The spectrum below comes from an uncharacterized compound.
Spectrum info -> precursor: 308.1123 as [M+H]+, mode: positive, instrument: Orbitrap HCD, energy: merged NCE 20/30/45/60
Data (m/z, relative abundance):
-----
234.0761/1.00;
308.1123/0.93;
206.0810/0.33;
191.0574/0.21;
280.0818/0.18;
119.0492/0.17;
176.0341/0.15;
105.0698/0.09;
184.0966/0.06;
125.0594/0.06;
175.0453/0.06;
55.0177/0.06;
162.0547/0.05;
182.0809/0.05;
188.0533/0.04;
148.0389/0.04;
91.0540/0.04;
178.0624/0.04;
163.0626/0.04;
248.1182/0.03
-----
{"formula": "C15H17NO6", "smiles": "CCOC(=O)c1cc(-c2c(OC)cc(OC)cc2OC)no1", "name": "ethyl 3-(2,4,6-trimethoxyphenyl)isoxazole-5-carboxylate"}
